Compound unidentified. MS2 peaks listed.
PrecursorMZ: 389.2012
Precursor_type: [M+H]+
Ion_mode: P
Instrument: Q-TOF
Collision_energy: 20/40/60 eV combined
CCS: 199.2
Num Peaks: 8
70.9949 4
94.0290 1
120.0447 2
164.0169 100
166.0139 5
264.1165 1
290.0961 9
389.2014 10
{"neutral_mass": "388.1933", "formula": "C20H28N4O2S", "smiles": "O=C(NC1CCCCC1)NC1CCN(Cc2cnc(-c3ccco3)s2)CC1", "name": "3-cyclohexyl-1-(1-{[2-(furan-2-yl)-1,3-thiazol-5-yl]methyl}piperidin-4-yl)urea"}
